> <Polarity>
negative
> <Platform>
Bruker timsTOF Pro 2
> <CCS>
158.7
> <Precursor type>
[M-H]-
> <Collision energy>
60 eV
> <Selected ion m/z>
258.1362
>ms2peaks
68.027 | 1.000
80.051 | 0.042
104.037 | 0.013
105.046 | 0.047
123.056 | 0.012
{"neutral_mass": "259.1433", "formula": "C13H17N5O", "fragments": "105.046 C6H5N2-, 80.051 C5H6N-, 68.027 C2H2N3-", "smiles": "Cc1cc[nH]c1C(=O)N1CCCC1Cn1ccnn1"}
